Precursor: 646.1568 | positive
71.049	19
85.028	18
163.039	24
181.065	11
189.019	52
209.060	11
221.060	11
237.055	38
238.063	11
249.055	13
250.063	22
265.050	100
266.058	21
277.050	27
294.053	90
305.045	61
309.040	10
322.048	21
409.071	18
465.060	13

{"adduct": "[M+NH4]+", "formula": "C33H24O13", "class": "Coumarin glycosides", "groups": "phenol, alcohol, glycoside, benzene ring", "smiles": "CC1OC(Oc2ccc3ccc(=O)oc3c2-c2c(O)ccc3cc(Oc4ccc5ccc(=O)oc5c4)c(=O)oc23)C(O)C(O)C1O", "name": "Edgeworoside A", "reported_from": "Edgeworthia chrysantha", "instrument": "Orbitrap ID-X", "collision_energy": "NCE 60%"}
